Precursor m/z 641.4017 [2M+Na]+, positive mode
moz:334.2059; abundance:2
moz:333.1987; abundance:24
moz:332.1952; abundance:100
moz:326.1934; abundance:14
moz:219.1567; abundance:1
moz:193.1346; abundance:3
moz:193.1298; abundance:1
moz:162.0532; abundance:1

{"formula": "C16H27N3O3", "fragments": "332.1952 C16H27N3NaO3+", "smiles": "C1CN(C2CCCC2O)CCN1C(=O)CCN1CCCC1=O", "name": "1-{3-[4-(2-hydroxycyclopentyl)piperazin-1-yl]-3-oxopropyl}pyrrolidin-2-one", "instrument": "Bruker timsTOF Pro 2", "collision_energy": "60 eV", "ccs": "259.6"}
